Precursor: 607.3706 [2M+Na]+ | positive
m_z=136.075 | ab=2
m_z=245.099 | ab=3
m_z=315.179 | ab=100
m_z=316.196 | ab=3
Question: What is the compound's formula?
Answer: C15H24N4O2
Question: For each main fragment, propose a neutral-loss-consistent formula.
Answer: 315.179 C15H24N4NaO2+
Question: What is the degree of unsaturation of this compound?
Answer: 6
Question: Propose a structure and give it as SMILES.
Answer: CCC(CC)n1nccc1C(=O)N1CCCNC(=O)C1C
Question: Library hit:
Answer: (3S)-3-methyl-4-[1-(pentan-3-yl)-1H-pyrazole-5-carbonyl]-1,4-diazepan-2-one
Question: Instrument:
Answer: Bruker timsTOF Pro 2
Question: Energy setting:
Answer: 60 eV
Question: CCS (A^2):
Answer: 238.5
